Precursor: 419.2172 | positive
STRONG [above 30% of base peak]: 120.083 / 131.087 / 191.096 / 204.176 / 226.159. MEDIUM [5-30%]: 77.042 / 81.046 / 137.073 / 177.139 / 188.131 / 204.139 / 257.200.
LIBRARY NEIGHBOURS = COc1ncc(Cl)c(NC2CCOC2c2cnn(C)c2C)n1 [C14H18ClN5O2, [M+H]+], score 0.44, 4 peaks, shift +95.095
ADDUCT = [M+Na]+
NEUTRAL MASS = 396.2274
CANDIDATE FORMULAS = C21H28N6O2 (+1.5 ppm), C26H33FS (-1.8 ppm), C26H30F2O (+3.8 ppm), C22H33FO5 (-8.1 ppm); 56 CHNOPSFCl formulas within 10 ppm
FORMULA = C21H28N6O2
FRAGMENTS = 204.176 C14H22N+, 204.139 C13H18NO+, 191.096 C9H11N4O+, 131.087 C10H11+, 81.046 C4H5N2+
SMILES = C1CC2(CCN1C(=O)c1cn(Cc3noc(C)n3)nn1)C1CC3CC(C1)CC2C3
NAME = 1'-{1-[(5-methyl-1,2,4-oxadiazol-3-yl)methyl]-1H-1,2,3-triazole-4-carbonyl}spiro[adamantane-2,4'-piperidine]
INSTRUMENT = Bruker timsTOF Pro 2
COLLISION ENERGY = 60 eV
CCS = 216.1
